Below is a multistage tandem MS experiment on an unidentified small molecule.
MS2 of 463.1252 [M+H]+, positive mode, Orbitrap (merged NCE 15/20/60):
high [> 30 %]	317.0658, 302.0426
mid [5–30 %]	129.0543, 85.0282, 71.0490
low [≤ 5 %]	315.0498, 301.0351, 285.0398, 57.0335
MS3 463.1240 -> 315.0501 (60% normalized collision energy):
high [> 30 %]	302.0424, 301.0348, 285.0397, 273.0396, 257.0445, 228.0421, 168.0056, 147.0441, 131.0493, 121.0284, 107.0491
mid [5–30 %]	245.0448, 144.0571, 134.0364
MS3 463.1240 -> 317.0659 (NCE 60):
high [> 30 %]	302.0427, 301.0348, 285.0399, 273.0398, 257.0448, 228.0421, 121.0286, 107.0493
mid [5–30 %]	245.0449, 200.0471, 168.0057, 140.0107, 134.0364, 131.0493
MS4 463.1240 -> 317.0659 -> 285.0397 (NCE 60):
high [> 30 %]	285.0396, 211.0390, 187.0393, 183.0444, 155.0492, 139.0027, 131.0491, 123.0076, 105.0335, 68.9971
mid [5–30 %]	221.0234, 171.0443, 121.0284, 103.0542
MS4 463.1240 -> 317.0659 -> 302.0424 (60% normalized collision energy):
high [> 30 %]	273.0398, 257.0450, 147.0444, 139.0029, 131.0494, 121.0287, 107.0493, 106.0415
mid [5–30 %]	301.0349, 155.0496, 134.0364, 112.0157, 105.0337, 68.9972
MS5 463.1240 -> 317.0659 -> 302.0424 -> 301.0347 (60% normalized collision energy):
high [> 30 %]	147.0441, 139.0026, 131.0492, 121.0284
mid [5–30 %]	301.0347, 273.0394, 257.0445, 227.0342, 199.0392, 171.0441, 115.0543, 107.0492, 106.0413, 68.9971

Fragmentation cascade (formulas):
C22H23O11+ -(C6H12O4)-> C16H11O7+
C22H23O11+ -(C6H10O4)-> C16H13O7+ -(CH4O)-> C15H9O6+
C22H23O11+ -(C6H10O4)-> C16H13O7+ -(CH3)-> C15H10O7+ -(H)-> C15H9O7+
Deduce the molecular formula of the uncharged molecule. C22H22O11. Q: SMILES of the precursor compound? COc1cc(O)c2c(=O)c(OC3OC(C)C(O)C(O)C3O)c(-c3ccc(O)cc3)oc2c1O.
